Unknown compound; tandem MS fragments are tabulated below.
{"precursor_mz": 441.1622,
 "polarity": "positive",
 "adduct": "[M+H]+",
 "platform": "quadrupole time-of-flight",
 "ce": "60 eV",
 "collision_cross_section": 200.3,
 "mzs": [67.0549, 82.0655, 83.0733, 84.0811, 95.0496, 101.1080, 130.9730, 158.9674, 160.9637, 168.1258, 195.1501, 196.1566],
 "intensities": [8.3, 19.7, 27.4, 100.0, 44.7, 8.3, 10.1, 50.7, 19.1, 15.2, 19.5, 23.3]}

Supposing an [M+H]+ ion, M works out to 441.1622 - 1.0073 = 440.1549 Da.
10 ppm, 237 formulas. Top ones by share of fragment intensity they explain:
C15H24F3N6O4P +0.1 ppm, 100%
C13H29N8O3PS2 +1.7 ppm, 100%
C19H25F5N2O2S -1.7 ppm, 100%
C21H29ClN2O4S +2.9 ppm, 100%
Although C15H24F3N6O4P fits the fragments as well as C21H29ClN2O4S does, the formula is C21H29ClN2O4S (+2.9 ppm, RDBE 8).
Given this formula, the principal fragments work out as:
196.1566 C11H20N2O+, loss of C10H10ClO3S
195.1501 C11H19N2O+, loss of C10H11ClO3S
158.9674 C6H4ClOS+, loss of C15H26N2O3
95.0496 C6H7O+, loss of C15H23ClN2O3S
84.0811 C5H10N+, loss of C16H20ClNO4S; tetrahydropyridinium (piperidine type)
83.0733 C5H9N+, loss of C16H21ClNO4S
82.0655 C5H8N+, loss of C16H22ClNO4S
Fragment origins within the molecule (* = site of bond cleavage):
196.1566 *N1CCC(NC(=O)C2(*)CCCC2)CC1
195.1501 *N1CCC(NC(=O)C2(*)CCCC2)CC1
95.0496 *C(=O)C1(*)CCCC1
84.0811 *C1CCN(*)CC1
Matched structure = 1-(4-chlorobenzenesulfonyl)-N-[1-(2-methylpropanoyl)piperidin-4-yl]cyclopentane-1-carboxamide, C21H29ClN2O4S, CC(C)C(=O)N1CCC(NC(=O)C2(S(=O)(=O)c3ccc(Cl)cc3)CCCC2)CC1
